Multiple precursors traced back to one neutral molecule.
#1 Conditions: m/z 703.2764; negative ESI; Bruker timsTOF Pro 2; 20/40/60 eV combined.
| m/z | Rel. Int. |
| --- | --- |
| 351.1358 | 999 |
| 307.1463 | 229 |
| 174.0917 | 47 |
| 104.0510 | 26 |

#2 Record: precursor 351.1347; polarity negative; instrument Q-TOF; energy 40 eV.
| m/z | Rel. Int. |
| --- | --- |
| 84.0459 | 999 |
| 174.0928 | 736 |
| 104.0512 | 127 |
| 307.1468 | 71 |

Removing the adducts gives 352.1418 from 703.2764 as [2M-H]-; 352.1420 from 351.1347 as [M-H]-.
Neutral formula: C20H20N2O4. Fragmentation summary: from the [2M-H]- precursor, 351.1358 C20H19N2O4-, 307.1463 C19H19N2O2-, 174.0917 C11H12NO-. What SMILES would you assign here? O=C(O)c1cccc(CNC(=O)c2cccc(CN3CCCC3=O)c2)c1. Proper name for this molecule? 3-[({3-[(2-oxopyrrolidin-1-yl)methyl]phenyl}formamido)methyl]benzoic acid.
